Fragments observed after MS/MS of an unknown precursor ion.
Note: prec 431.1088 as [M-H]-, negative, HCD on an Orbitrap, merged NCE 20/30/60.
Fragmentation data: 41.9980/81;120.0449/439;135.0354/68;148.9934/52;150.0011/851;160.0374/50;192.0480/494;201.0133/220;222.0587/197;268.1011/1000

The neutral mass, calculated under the [M-H]- assumption, is 431.1088 + 1.0073 = 432.1161 Da.
Candidate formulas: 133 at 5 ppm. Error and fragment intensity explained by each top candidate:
C14H21FN8O3S2 -0.3 ppm, 100%
C16H24F4N2O3S2 -0.9 ppm, 100%
C21H21FN2O5S +1.3 ppm, 100%
C18H22F2N2O6S -1.4 ppm, 100%
C21H24N2O4S2 -3.9 ppm, 100%
Rather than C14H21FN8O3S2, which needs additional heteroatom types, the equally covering C21H24N2O4S2 is selected (-3.9 ppm, RDBE 11).
The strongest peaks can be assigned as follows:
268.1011 C13H18NO3S-, loss of C8H5NOS
222.0587 C11H12NO2S-, loss of C10H11NO2S
192.0480 C10H10NOS-, loss of C11H13NO3S
150.0011 C7H4NOS-, loss of C14H19NO3S
120.0449 C7H6NO-, loss of C14H17NO3S2
Cleaved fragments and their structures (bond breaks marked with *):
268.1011 *Nc1sc2c(c1C(=O)OCC)CC(C(C)C)OC2
222.0587 *Nc1sc2c(c1C(*)=O)CC(C(C)C)OC2
192.0480 *Nc1sc2c(c1*)CC(C(C)C)OC2
120.0449 *NC(=O)c1ccccc1
Note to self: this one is CCOC(=O)c1c(NC(=S)NC(=O)c2ccccc2)sc2c1CC(C(C)C)OC2, C21H24N2O4S2.
Can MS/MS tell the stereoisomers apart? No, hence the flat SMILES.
